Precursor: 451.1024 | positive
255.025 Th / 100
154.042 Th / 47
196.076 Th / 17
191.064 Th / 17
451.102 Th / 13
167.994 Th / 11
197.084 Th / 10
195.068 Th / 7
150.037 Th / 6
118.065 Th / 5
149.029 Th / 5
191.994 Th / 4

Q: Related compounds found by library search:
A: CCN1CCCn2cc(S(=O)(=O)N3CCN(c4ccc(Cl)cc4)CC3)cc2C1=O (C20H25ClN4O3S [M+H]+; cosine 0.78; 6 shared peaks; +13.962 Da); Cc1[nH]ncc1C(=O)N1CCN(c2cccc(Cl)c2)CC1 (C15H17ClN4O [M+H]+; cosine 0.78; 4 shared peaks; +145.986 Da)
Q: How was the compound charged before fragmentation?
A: [M+H]+
Q: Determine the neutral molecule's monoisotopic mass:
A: 450.0951
Q: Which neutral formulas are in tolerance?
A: C20H23ClN4O2S2 (+0.1 ppm), C12H19ClN10O5S (+0.5 ppm), C17H18N6O7S (-1.4 ppm), C19H12F2N10S (+3.6 ppm); 182 CHNOPSFCl formulas within 5 ppm
Q: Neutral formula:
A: C20H23ClN4O2S2
Q: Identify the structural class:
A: Organoheterocyclic compounds > Diazinanes > Piperazines
Q: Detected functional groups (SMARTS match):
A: aniline nitrogen, sulfonamide, benzene ring, piperazine, thiophene, pyrazole, aryl chloride
Q: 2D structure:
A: Cc1cc(-c2c(C)sc(C)c2S(=O)(=O)N2CCN(c3cccc(Cl)c3)CC2)n[nH]1
Q: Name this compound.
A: 1-(3-CHLOROPHENYL)-4-{[2,5-DIMETHYL-4-(3-METHYL-1H-PYRAZOL-5-YL)THIOPHEN-3-YL]SULFONYL}PIPERAZINE
Q: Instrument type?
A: Orbitrap ID-X, MSn scans merged into one pseudo-MS2
Q: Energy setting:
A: NCE 20/30/40/60 merged
